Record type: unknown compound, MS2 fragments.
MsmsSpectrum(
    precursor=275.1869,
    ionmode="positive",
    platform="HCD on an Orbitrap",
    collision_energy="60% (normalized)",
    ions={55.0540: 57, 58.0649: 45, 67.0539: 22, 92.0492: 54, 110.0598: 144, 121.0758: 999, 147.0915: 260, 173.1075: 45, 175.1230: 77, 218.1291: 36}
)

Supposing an [M+H]+ ion, M works out to 275.1869 - 1.0073 = 274.1796 Da.
Got 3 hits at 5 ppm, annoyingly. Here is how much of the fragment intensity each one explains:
C15H22N4O +1.0 ppm, 100%
C15H30S2 +2.7 ppm, 5%
C12H23FN4O2 -3.2 ppm, 15%
Formula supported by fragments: C15H22N4O, +1.0 ppm, RDBE 7.
Subformula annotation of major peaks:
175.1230 C11H15N2+, loss of C4H8N2O
147.0915 C9H11N2+, loss of C6H12N2O
121.0758 C7H9N2+, loss of C8H14N2O
110.0598 C6H8NO+, loss of C9H15N3
55.0540 C4H7+, loss of C11H16N4O
Here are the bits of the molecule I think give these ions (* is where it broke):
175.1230 *C1CCN(c2cccc(C)n2)CC1
So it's Cc1cccc(N2CCC(NC(=O)NC3CC3)CC2)n1, which fits C15H22N4O.
